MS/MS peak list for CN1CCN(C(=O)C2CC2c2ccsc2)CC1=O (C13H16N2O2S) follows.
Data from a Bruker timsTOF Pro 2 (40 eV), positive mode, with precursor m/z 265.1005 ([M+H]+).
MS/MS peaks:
208.081 (20) / 151.021 (46) / 150.014 (7) / 133.011 (34) / 123.027 (100) / 115.088 (5) / 107.050 (14) / 97.011 (5) / 89.038 (6) / 79.054 (13) / 77.037 (3) / 72.044 (5)
CCS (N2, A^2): 164.3
